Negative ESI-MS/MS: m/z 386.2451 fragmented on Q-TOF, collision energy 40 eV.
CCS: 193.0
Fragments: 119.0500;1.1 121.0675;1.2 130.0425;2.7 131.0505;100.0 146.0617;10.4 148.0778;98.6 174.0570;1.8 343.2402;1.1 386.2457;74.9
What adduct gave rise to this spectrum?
[M-H]-
Which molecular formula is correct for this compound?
C22H33N3O3
Enter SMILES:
O=C(NCC1(CN2CCOCC2)CCCCC1)NC1CCc2c(O)cccc21
